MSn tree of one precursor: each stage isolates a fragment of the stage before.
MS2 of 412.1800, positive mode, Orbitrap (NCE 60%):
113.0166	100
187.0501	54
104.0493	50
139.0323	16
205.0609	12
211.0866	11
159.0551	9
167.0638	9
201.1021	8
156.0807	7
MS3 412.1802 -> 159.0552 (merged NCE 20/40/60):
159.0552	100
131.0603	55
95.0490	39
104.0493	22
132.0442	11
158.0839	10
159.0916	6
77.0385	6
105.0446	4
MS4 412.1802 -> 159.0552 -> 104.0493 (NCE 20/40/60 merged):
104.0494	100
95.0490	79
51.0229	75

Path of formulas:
C21H26N5O2S+ -(C12H19N3OS)-> C9H7N2O+ -(C2HNO)-> C7H6N+
{"adduct": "[M+H]+", "formula": "C21H25N5O2S", "smiles": "CCCOc1cn(-c2ccccc2)nc1C(=O)NC1CCN(c2nccs2)CC1"}
